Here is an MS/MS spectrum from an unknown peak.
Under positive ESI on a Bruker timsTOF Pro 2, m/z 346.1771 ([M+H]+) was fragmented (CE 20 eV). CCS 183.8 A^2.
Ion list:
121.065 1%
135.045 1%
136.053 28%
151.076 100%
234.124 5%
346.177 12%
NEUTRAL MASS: 345.1689
PRECURSOR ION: C18H24N3O4+
FRAGMENTS: 234.124 C12H16N3O2+; 151.076 C9H11O2+
FORMULA: C18H23N3O4
RDBE: 9
GROUPS: amide, methoxy, benzene ring, pyrazole
SMILES: COc1cccc(Cn2nccc2NC(=O)C2CCOCC2)c1OC
